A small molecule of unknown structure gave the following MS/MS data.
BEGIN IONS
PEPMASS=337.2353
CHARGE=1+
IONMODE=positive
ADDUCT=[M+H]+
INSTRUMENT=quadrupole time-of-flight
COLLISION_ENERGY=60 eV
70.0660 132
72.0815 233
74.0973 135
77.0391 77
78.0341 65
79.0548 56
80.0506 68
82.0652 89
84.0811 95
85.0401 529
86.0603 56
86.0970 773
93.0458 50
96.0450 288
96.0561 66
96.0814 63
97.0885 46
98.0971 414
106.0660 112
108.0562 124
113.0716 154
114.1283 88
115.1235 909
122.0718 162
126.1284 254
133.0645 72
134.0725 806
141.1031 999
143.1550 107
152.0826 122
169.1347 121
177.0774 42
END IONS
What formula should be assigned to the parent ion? C16H29N6O2+
State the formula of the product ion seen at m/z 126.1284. C8H16N+
Molecular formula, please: C16H28N6O2
Compound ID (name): 3-(diethylamino)-N-{[5-(oxolan-2-yl)-4H-1,2,4-triazol-3-yl]methyl}pyrrolidine-1-carboxamide
Q: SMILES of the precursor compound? CCN(CC)C1CCN(C(=O)NCc2nnc(C3CCCO3)[nH]2)C1
